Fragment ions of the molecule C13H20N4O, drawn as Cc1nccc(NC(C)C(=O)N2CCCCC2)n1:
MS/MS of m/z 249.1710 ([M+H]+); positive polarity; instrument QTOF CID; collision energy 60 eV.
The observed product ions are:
strong (>30%): 69.0456 95.0612 109.0768 136.0876
medium (5-30%): 68.0507 79.0299 84.0818 93.0453 94.0532 112.1128
weak (<5%): 78.0344 86.0972 122.0715
CCS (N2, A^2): 164.6
